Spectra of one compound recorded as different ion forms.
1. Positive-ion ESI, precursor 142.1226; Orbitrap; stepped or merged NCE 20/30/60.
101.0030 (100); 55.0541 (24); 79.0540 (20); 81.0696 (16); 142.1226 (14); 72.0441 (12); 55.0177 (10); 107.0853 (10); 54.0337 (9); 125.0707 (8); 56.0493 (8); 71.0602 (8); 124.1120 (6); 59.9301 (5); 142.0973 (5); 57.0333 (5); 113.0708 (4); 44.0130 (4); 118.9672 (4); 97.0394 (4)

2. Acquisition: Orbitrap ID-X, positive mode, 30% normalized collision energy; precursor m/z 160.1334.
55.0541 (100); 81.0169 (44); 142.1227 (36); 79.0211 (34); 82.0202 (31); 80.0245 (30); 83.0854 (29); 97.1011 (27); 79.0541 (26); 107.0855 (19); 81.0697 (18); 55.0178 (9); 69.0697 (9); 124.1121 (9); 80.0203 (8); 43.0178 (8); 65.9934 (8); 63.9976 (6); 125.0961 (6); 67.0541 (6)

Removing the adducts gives 159.1259 from 142.1226 as [M+H-H2O]+; 159.1261 from 160.1334 as [M+H]+.
Formula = C8H17NO2
Fragments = from the [M+H-H2O]+ precursor, 107.0853 C8H11+, 81.0696 C6H9+, 79.0540 C6H7+, 55.0541 C4H7+, 55.0177 C3H3O+
Class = Fatty Acyls / Fatty acids and conjugates
Smiles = NCCCCCCCC(=O)O
Name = 8-Aminooctanoic acid
